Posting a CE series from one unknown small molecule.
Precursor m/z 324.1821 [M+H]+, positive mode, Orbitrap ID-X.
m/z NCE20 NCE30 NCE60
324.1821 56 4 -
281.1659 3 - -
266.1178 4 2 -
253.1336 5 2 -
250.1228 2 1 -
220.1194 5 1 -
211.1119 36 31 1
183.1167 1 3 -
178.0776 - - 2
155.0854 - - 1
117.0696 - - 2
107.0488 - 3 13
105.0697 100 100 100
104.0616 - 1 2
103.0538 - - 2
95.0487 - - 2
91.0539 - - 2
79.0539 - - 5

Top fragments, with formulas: 211.1119 C15H15O+; 107.0488 C7H7O+; 105.0697 C8H9+. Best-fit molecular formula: C18H21N5O. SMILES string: CCn1nnnc1NCc1cccc(OCc2ccc(C)cc2)c1.
